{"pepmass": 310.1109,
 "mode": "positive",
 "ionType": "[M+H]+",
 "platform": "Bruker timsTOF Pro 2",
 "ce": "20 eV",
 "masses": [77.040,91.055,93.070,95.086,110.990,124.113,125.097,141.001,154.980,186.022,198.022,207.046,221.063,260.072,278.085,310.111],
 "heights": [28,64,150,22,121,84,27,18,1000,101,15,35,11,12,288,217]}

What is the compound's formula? C15H19NO4S
What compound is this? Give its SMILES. COC1CC(N(C)C(=O)c2ccc(C(=O)O)s2)C12CCC2
